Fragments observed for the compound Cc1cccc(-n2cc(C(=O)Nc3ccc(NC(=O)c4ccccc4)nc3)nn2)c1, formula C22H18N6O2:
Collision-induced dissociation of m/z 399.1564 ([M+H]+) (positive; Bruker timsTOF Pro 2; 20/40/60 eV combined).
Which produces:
77.039 / 0.367 C6H5+
105.034 / 1.000 C7H5O+
131.073 / 0.202
195.089 / 0.086
207.079 / 0.090
222.067 / 0.116 C13H8N3O+
222.102 / 0.123
224.083 / 0.091 C13H10N3O+
235.074 / 0.145
240.077 / 0.083 C13H10N3O2+
249.090 / 0.085
250.098 / 0.212
343.155 / 0.094
353.139 / 0.338
371.150 / 0.332
399.156 / 0.683 C22H19N6O2+
